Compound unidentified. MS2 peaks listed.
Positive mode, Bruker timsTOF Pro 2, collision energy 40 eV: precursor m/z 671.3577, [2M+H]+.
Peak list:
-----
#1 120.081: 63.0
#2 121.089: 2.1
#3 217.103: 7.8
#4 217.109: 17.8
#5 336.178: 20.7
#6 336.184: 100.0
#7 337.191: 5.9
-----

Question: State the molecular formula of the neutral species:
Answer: C19H21N5O
Question: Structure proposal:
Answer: Cc1cnccc1CCNC(=O)Nc1cnn(-c2ccccc2)c1C
Question: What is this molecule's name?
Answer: 3-(5-methyl-1-phenyl-1H-pyrazol-4-yl)-1-[2-(3-methylpyridin-4-yl)ethyl]urea
